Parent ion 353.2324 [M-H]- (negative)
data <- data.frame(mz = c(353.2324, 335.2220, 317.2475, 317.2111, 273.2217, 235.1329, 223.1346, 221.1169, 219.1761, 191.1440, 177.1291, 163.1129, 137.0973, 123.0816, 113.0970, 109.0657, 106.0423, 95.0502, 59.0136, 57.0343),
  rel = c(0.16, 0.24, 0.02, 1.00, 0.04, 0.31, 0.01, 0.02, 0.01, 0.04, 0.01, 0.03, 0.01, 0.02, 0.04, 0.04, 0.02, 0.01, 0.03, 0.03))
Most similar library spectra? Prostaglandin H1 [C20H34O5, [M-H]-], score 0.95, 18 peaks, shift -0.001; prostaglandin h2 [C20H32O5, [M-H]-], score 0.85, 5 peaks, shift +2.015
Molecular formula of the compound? C20H34O5
Note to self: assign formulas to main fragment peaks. 335.2220 C20H31O4-, 317.2111 C20H29O3-, 273.2217 C19H29O-, 235.1329 C14H19O3-, 191.1440 C13H19O-, 113.0970 C7H13O-, 109.0657 C7H9O-
Which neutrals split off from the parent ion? H2O (water) to 335.2220, H4O2 (two waters) to 317.2111
Are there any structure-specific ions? 59.0136 = acetate or sugar cross-ring ion
Which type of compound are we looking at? Lipids and lipid-like molecules / Fatty Acyls
Any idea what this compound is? alprostadil
What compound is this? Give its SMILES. CCCCCC(O)C=CC1C(O)CC(=O)C1CCCCCCC(=O)O
Known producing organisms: Larix sibirica, Homo sapiens
Instrument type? Orbitrap ID-X
Which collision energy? NCE 15/20/60 merged
